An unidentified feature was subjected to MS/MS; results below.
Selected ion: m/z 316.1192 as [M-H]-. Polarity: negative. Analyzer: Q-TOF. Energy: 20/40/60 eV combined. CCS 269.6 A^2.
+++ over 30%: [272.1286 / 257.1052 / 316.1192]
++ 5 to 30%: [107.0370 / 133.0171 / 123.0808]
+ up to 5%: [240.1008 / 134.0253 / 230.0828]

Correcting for [M-H]-, the parent compound comes out at 316.1192 + 1.0073 = 317.1265 Da.
Elemental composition C17H19NO5 (+0.5 ppm, RDBE 9), picked from 44 formulas within 10 ppm.
Given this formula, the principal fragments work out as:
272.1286 C16H18NO3-, loss of carbon dioxide (CO2)
257.1052 C15H15NO3-, loss of C2H3O2
133.0171 C7H3NO2-, loss of C10H15O3
123.0808 C8H11O-, loss of C9H7NO4
Explained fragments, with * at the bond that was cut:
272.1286 *c1ccc(NC(=O)c2cc(C(C)C)oc2C)c(OC)c1
133.0171 *Nc1ccc(C(=O)O)cc1*
123.0808 *c1cc(C(C)C)oc1C
The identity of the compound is c1c(C(=O)O)ccc(NC(=O)c2cc(C(C)C)oc2C)c1OC, formula C17H19NO5.
